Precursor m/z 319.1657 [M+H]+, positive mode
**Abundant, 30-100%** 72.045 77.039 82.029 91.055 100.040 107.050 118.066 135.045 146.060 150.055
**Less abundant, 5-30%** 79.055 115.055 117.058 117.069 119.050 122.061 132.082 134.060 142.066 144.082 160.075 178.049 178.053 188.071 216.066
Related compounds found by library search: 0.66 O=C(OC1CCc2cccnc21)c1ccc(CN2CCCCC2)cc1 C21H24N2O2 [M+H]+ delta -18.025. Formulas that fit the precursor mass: C17H22N2O4 (+1.5 ppm), C15H19FN6O (-6.3 ppm), C17H25ClF2O (+7.0 ppm), C16H25F2O2P (+7.5 ppm); 34 CHNOPSFCl formulas within 10 ppm. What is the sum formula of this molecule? C17H22N2O4. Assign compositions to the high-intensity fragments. 146.060 C9H8NO+; 135.045 C8H7O2+; 107.050 C7H7O+; 100.040 C4H6NO2+; 72.045 C3H6NO+. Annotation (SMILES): C1CCC(NC(=O)CCC(=O)Nc2cc(C(=O)O)ccc2C)C1. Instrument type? Bruker timsTOF Pro 2. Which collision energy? 60 eV. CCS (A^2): 183.6.
